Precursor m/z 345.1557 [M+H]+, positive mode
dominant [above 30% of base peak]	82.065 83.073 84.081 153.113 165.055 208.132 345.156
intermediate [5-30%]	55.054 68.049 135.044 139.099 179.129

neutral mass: 344.1485
candidate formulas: C17H20N4O4 (-0.1 ppm), C9H22ClFN8O3 (-0.9 ppm), C12H29ClN4OS2 (+3.8 ppm); 32 CHNOPSFCl formulas within 5 ppm
formula: C17H20N4O4
precursor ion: C17H21N4O4+
groups: amide, benzene ring, piperidine
smiles: C1CN(C(=O)C(C)Oc2ccc3c(c2)OCO3)CCC1n1nccn1
instrument: Orbitrap ID-X, MSn scans merged into one pseudo-MS2
collision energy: NCE 20/30/40/60 merged
